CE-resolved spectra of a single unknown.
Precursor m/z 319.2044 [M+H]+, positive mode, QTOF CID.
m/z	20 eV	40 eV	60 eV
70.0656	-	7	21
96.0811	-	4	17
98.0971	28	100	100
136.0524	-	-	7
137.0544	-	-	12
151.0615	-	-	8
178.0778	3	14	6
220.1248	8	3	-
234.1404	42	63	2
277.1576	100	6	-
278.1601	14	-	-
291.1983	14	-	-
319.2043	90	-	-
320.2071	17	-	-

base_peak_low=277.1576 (C13H18FN6+); base_peak_high=98.0971 (C6H12N+)
fragments: 277.1576 C13H18FN6+; 98.0971 C6H12N+; 96.0811 C6H10N+; 70.0656 C4H8N+
formula: C16H23FN6
smiles: n1nc(-c2ccc(NC3CCN(C)CC3)cc2F)n(C(C)C)n1
